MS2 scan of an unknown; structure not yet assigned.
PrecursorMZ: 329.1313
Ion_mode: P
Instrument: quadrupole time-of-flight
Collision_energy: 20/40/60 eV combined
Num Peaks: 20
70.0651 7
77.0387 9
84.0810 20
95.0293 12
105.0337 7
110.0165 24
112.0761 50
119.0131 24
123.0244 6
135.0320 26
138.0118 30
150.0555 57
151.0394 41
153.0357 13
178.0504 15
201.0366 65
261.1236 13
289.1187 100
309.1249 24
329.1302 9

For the [M+H]+ case the neutral comes to 329.1313 - 1.0073 = 328.1240 Da.
Accurate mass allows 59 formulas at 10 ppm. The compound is C15H18F2N2O4 (+1.7 ppm, 7 rings plus double bonds).
Key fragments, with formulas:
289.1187 C15H17N2O4+, loss of F2H2
201.0366 C9H7F2O3+, loss of C6H12N2O
151.0394 C8H7O3+, loss of C7H12F2N2O
150.0555 C8H8NO2+, loss of C7H11F2NO2
135.0320 C7H5NO2+, loss of C8H14F2NO2
119.0131 C7H3O2+, loss of C8H16F2N2O2
112.0761 C6H10NO+, loss of C9H9F2NO3
Substructure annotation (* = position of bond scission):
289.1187 *C(*)Oc1c(OC)cccc1C(=O)NC1CCCCNC1=O
201.0366 *C(=O)c1cccc(OC)c1OC(F)F
151.0394 *Oc1c(OC)cccc1C(*)=O
150.0555 *NC(=O)c1cccc(OC)c1*
Candidate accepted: FC(F)Oc1c(OC)cccc1C(=O)NC1CCCCNC1=O, C15H18F2N2O4.
